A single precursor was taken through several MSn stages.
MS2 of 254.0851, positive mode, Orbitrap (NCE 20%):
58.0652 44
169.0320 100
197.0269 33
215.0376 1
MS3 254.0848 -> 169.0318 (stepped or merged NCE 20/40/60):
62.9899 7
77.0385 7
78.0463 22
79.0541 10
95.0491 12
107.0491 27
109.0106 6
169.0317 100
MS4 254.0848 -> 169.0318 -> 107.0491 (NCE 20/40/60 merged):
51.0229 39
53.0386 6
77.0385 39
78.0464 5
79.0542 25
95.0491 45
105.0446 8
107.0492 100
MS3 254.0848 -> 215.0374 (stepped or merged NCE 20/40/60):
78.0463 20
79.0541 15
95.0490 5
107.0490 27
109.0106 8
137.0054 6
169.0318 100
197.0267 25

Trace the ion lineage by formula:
C12H16NO3S+ -(C4H7NO)-> C8H9O2S+ -(CH2OS)-> C7H7O+
What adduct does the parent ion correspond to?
[M+H]+
Elemental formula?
C12H15NO3S
Give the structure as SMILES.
CS(=O)(=O)c1ccccc1CC(=O)NC1CC1
